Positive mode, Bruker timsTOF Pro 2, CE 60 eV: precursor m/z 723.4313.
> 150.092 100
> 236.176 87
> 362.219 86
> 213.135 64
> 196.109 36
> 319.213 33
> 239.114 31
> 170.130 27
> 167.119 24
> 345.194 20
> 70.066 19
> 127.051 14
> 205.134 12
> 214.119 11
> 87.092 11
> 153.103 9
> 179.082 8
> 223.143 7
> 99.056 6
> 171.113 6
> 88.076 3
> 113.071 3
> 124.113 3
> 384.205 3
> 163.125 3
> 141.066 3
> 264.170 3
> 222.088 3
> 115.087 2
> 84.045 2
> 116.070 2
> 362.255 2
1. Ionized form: [2M+H]+
2. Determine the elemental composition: C18H27N5O3
3. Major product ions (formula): 362.219 C18H28N5O3+, 319.213 C17H27N4O2+, 239.114 C10H15N4O3+, 236.176 C13H22N3O+, 213.135 C9H17N4O2+, 196.109 C9H14N3O2+, 170.130 C8H16N3O+, 150.092 C9H12NO+
4. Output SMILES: CC(C)Cc1c[nH]c(C(=O)N2CC(N(C)C(=O)C3(NC(N)=O)CC3)C2)c1
